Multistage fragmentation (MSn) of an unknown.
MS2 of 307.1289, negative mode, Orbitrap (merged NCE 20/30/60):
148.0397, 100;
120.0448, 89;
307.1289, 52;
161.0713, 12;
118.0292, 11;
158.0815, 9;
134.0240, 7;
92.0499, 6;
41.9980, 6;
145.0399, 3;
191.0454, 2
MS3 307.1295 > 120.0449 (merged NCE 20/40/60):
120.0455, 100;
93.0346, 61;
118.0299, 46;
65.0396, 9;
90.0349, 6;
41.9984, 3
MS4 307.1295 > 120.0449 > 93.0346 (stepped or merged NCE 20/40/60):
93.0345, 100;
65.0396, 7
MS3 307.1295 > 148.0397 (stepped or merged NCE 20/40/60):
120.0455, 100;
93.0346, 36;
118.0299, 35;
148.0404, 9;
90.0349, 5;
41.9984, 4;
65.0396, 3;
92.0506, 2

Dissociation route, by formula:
C15H19N2O5- -(C8H13NO4)-> C7H6NO- -(CHN)-> C6H5O-
C15H19N2O5- -(C7H13NO3)-> C8H6NO2-
adduct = [M-H]-
formula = C15H20N2O5
smiles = COCCC(C)(O)CNC(=O)Cn1c(=O)oc2ccccc21
